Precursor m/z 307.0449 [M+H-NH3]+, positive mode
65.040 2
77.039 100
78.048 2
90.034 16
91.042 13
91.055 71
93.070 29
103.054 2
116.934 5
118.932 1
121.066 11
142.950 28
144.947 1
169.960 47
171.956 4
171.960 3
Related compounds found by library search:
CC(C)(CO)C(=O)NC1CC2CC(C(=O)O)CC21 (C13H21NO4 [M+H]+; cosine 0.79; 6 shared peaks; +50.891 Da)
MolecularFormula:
C14H18BrN3O
Best-matching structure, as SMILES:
Brc1ccc(CNC(=O)C2CC3CC(N)C3C2)nc1
Instrument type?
Bruker timsTOF Pro 2
CE:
60 eV
CCS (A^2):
164.3
